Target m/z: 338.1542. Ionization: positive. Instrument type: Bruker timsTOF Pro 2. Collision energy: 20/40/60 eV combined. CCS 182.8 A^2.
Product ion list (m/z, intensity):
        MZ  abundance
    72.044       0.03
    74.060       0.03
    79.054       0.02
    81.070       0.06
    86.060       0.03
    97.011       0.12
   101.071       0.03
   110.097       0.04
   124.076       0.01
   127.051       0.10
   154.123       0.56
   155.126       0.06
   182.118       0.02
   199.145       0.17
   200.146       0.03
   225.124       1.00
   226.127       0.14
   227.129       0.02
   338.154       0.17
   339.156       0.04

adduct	[M+H]+
formula	C16H23N3O3S
groups	amide, tertiary amine, urea, morpholine, thiophene
smiles	O=C(CN1CCOC2CCCCC21)NC(=O)NCc1cccs1
